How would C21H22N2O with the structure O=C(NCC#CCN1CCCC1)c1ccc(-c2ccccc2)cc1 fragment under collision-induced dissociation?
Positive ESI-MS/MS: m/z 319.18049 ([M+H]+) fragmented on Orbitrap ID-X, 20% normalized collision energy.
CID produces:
72.08050|6
122.09619|17
140.10681|3
181.06477|13
248.10700|100
319.18037|44
